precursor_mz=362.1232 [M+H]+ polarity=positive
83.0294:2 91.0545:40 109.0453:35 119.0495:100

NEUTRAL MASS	361.1148
FORMULA	C19H20FNO3S
DIAGNOSTIC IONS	109.0453 = fluorobenzyl; 91.0545 = benzyl/tropylium
SMILES	Cc1ccccc1C(=O)N(Cc1ccccc1F)C1CCS(=O)(=O)C1
INSTRUMENT	Bruker timsTOF Pro 2
COLLISION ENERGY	40 eV
CCS	178.2
